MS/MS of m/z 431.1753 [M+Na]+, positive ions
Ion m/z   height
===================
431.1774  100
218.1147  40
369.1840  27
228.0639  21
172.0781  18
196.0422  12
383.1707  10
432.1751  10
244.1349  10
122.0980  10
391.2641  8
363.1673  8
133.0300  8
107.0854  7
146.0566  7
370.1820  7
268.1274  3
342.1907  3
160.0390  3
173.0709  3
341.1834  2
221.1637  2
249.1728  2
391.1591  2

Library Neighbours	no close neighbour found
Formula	C21H26F2N2O4
Fragments	383.1707 C20H25FN2NaO3+; 369.1840 C21H25N2O4+; 363.1673 C20H24N2NaO3+; 218.1147 C11H17NNaO2+; 107.0854 C8H11+
Groups	amide, benzene ring, pyrrolidine
Smiles	O=C(C1CCCN1C(=O)c1ccccc1OC(F)F)N1CC(C2CCOCC2)C1
Name	1-[2-(difluoromethoxy)benzoyl]-2-[3-(oxan-4-yl)azetidine-1-carbonyl]pyrrolidine
Instrument	Bruker timsTOF Pro 2
Collision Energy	40 eV
Ccs	202.4
